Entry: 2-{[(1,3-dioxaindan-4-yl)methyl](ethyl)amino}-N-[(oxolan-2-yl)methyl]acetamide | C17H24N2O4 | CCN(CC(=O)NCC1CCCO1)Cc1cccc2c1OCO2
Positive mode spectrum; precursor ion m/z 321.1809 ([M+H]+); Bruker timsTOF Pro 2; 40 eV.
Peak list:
BIG PEAKS, over 30%: m/z 135.0451 [C8H7O2+]
MID-SIZE PEAKS, 5 to 30%: m/z 77.0390 [C6H5+], 79.0547 [C6H7+]
SMALL PEAKS, up to 5%: m/z 105.0343 [C7H5O+]
CCS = 176.0
